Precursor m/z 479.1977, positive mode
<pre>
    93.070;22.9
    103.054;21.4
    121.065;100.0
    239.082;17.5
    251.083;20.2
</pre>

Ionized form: [M+H]+
Neutral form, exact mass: 478.1893
Formulas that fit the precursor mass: C18H29F2N6O5P (-0.2 ppm), C23H40ClO2PS2 (+1.7 ppm), C30H26N2O4 (+2.4 ppm), C19H34N4O6S2 (-3.2 ppm), C24H27N6O3P (+4.6 ppm); 134 CHNOPSFCl formulas within 5 ppm
Which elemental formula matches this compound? C30H26N2O4
The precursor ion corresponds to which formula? C30H27N2O4+
Which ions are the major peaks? 121.065 C8H9O+; 103.054 C8H7+; 93.070 C7H9+
Substructure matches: ketone; phenol; aniline nitrogen; benzene ring
Which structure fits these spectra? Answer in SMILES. O=C1c2ccccc2C(=O)c2c(NCCc3ccc(O)cc3)ccc(NCCc3ccc(O)cc3)c21
Instrument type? Orbitrap ID-X
Collision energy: 60% (normalized)
